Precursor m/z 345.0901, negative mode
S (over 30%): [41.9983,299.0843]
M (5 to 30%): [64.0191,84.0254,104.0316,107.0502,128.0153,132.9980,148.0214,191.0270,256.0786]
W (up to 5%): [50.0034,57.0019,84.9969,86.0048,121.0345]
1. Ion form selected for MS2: [M+HCOO]-
2. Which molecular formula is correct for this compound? C13H14F2N2O4
3. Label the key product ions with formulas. 299.0843 C13H13F2N2O4-, 148.0214 C5H4F2NO2-, 104.0316 C4H4F2N-, 84.0254 C4H3FN-, 41.9983 CNO-
4. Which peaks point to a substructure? 41.9983 = cyanate
5. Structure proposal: NC(=O)C(F)(F)C1(O)CN(C(=O)OCc2ccccc2)C1
6. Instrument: Orbitrap ID-X, MSn scans merged into one pseudo-MS2
7. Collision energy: merged NCE 15/20/40/60
